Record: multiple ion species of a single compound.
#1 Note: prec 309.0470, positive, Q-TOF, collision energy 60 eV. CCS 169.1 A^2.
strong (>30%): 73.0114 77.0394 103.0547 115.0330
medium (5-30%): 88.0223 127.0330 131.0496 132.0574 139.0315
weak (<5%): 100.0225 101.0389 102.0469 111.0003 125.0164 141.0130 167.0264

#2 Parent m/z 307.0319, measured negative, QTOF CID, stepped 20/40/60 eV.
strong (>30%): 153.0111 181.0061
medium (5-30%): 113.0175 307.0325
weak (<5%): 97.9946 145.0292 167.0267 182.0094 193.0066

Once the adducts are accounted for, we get 308.0397 from 309.0470 as [M+H]+; 308.0392 from 307.0319 as [M-H]-.
Question: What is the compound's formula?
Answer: C14H13ClN2O2S
Question: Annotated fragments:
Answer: from the [M+H]+ precursor, 139.0315 C8H8Cl+; 131.0496 C9H7O+; 115.0330 C4H7N2S+; 103.0547 C8H7+; 77.0394 C6H5+
Question: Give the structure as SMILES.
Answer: Cc1cnc(NC(=O)C2COc3ccc(Cl)cc3C2)s1
